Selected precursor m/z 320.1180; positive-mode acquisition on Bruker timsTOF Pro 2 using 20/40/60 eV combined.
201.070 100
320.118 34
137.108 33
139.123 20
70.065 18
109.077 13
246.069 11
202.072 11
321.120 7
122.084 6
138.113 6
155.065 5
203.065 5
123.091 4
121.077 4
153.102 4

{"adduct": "[M+H]+", "formula": "C14H17N5O2S", "fragments": "201.070 C8H13N2O2S+, 155.065 C7H11N2S+, 139.123 C8H15N2+, 137.108 C8H13N2+, 123.091 C7H11N2+, 122.084 C7H10N2+, 121.077 C7H9N2+, 109.077 C6H9N2+", "smiles": "CCc1nn(C)c(CC)c1S(=O)(=O)Nc1cc(C#N)ccn1"}
